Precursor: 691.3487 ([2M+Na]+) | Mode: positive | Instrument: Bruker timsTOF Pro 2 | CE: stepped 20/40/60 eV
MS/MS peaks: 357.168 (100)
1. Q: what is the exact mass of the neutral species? 334.1794
2. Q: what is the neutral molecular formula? C20H22N4O
3. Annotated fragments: 357.168 C20H22N4NaO+
